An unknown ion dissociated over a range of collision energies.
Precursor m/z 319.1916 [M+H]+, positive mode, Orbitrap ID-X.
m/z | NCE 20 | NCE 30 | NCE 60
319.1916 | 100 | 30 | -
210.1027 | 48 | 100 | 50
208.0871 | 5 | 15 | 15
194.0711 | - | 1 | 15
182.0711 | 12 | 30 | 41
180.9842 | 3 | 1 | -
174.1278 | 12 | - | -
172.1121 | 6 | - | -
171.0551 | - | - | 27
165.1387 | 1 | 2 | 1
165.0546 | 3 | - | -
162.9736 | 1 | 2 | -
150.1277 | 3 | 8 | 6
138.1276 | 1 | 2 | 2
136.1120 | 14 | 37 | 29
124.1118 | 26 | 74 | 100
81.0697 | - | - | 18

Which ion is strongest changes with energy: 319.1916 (C20H23N4+) at the low end, 124.1118 (C8H14N+) at the high end.
Question: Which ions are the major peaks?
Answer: 210.1027 C13H12N3+, 208.0871 C13H10N3+, 194.0711 C12H8N3+, 182.0711 C11H8N3+, 136.1120 C9H14N+, 124.1118 C8H14N+, 81.0697 C6H9+
Question: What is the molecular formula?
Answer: C20H22N4
Question: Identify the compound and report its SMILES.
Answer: N#Cc1cc(N2CC(N3CC4CCCC4C3)C2)nc2ccccc12
